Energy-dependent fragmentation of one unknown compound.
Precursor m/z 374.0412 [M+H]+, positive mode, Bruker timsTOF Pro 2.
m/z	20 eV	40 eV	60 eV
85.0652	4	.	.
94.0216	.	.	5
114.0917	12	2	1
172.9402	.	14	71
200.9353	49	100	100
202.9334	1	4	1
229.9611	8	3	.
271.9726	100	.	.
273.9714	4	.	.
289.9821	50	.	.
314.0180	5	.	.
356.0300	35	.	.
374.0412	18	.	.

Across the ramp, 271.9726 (C10H8BrFNO2+) is the base peak at the low end and 200.9353 (C7H3BrFO+) at the high end.
FRAGMENTS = 356.0300 C15H16BrFNO3+, 289.9821 C10H10BrFNO3+, 271.9726 C10H8BrFNO2+, 200.9353 C7H3BrFO+, 172.9402 C6H3BrF+, 114.0917 C6H12NO+
FORMULA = C15H17BrFNO4
SMILES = O=C(O)CCN(C(=O)c1ccc(Br)c(F)c1)C1CCOCC1
NAME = 3-[1-(4-bromo-3-fluorophenyl)-N-(oxan-4-yl)formamido]propanoic acid
